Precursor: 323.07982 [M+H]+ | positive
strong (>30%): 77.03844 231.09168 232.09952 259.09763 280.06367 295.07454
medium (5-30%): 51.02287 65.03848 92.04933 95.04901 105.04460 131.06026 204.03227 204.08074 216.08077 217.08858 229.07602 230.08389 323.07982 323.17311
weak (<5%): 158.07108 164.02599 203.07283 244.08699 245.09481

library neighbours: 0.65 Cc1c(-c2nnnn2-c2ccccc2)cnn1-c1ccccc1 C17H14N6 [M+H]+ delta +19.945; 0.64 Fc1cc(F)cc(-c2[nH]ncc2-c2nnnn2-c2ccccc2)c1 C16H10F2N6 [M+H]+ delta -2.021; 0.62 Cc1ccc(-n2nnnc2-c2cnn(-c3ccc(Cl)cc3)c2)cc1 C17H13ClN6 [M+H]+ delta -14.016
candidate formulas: C13H17ClF2N2OS (+2.3 ppm), C11H16F2N4OS2 (-2.5 ppm), C16H11ClN6 (-2.6 ppm), C12H19Cl2F3O2 (+3.5 ppm), C13H11FN4O5 (+3.7 ppm); 42 CHNOPSFCl formulas within 5 ppm
formula: C16H11ClN6
fragments: 77.03844 C6H5+
smiles: Clc1ccccc1-c1[nH]ncc1-c1nnnn1-c1ccccc1
instrument: Orbitrap ID-X, MSn scans merged into one pseudo-MS2
collision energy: merged NCE 20/30/40/60
